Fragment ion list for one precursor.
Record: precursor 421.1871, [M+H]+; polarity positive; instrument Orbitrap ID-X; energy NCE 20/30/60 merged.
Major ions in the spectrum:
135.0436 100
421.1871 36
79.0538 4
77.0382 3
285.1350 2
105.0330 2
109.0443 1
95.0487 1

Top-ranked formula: C23H24N4O4
Which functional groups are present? ester; tertiary amine; benzene ring; piperazine; pyrimidine
Molecular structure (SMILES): c1(N2CCN(Cc3ccc4c(c3)OCO4)CC2)nc(C(=O)OCC)nc2ccccc12
Which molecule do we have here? ETHYL 4-{4-[(2H-1,3-BENZODIOXOL-5-YL)METHYL]PIPERAZIN-1-YL}QUINAZOLINE-2-CARBOXYLATE
